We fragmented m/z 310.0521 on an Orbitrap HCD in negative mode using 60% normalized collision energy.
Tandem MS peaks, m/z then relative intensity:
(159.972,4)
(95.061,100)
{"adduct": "[M-H]-", "formula": "C14H15Cl2N3O", "smiles": "Cc1cc(C)n(CCC(=O)Nc2cc(Cl)cc(Cl)c2)n1"}
